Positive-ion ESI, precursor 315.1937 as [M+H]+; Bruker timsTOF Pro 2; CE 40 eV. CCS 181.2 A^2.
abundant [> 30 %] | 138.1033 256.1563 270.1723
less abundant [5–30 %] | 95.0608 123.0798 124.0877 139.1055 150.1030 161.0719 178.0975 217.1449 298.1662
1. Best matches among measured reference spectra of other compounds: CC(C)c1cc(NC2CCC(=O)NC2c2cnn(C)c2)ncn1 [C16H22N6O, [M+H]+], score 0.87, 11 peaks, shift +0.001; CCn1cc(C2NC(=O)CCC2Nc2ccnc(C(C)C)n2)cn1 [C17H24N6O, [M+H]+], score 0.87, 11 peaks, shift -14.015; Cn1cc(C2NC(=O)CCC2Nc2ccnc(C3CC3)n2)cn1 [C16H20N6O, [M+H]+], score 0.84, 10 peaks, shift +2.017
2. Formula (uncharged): C16H22N6O
3. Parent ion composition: C16H23N6O+
4. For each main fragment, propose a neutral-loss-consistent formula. 270.1723 C15H20N5+; 256.1563 C14H18N5+; 217.1449 C12H17N4+; 178.0975 C9H12N3O+; 138.1033 C7H12N3+
5. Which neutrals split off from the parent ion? CH3NO (formamide (or NH3 + CO)) to 270.1723
6. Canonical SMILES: CC(C)c1nccc(NC2CCC(=O)NC2c2cnn(C)c2)n1
